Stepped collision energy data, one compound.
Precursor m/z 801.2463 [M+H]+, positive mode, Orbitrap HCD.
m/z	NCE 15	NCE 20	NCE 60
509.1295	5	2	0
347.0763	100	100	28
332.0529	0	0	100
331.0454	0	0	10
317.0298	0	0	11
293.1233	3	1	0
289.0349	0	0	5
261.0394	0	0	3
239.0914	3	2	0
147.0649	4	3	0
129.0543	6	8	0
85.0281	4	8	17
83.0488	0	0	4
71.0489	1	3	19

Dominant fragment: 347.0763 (C17H15O8+) at low energy, 332.0529 (C16H12O8+) at high energy.
Assigned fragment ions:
347.0763 C17H15O8+; 332.0529 C16H12O8+; 331.0454 C16H11O8+; 85.0281 C4H5O2+; 71.0489 C4H7O+
Which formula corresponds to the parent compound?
C35H44O21
Annotated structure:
COc1cc(-c2oc3cc(O)c(OC)c(O)c3c(=O)c2OC2OC(COC3OC(C)C(O)C(O)C3O)C(O)C(O)C2OC2OC(C)C(O)C(O)C2O)ccc1O
